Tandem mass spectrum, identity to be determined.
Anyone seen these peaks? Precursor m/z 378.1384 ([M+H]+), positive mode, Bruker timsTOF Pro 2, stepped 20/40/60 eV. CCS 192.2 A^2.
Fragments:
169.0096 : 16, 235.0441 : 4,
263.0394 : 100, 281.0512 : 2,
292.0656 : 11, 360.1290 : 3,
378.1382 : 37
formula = C19H21ClFN3O2
smiles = CC(C)(O)C1CN(C(=O)c2nn(-c3ccc(Cl)cc3F)c3c2CCC3)C1
